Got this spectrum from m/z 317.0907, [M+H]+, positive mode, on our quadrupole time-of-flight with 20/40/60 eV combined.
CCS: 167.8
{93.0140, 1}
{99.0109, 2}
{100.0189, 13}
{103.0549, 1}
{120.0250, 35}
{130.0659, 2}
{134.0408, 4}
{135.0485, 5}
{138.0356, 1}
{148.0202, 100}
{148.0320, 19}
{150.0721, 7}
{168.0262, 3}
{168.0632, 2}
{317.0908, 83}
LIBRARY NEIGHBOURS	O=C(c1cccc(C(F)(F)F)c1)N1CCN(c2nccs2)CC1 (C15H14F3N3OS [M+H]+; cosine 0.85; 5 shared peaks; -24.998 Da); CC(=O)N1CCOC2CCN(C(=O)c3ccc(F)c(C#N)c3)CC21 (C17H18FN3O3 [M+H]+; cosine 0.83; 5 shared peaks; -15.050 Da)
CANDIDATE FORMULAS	C9H18F2N4O2S2 (-1.6 ppm), C17H11F3N2O (+3.4 ppm), C11H14ClFN6O2 (-5.2 ppm), C13H26Cl2S2 (-5.9 ppm), C16H19ClF2S (-9.4 ppm); 66 CHNOPSFCl formulas within 10 ppm
FORMULA	C17H11F3N2O
PRECURSOR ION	C17H12F3N2O+
SMILES	N#Cc1cc(C(=O)N2CCCc3cc(F)cc(F)c32)ccc1F
NAME	5-(6,8-difluoro-1,2,3,4-tetrahydroquinoline-1-carbonyl)-2-fluorobenzonitrile
